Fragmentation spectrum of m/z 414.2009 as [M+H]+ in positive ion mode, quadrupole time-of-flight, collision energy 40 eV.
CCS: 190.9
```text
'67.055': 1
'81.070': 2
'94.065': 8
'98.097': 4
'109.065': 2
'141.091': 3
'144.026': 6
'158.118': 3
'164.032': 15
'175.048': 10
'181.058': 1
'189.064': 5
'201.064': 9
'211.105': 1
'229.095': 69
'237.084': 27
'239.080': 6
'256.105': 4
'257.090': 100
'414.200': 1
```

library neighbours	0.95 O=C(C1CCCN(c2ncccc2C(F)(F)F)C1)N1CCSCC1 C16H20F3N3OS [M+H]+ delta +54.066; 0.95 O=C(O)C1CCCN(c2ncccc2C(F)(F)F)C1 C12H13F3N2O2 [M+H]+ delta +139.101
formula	C20H26F3N3O3
precursor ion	C20H27F3N3O3+
smiles	COC(=O)C1(NC(=O)C2CCCN(c3ncccc3C(F)(F)F)C2)CCCCC1
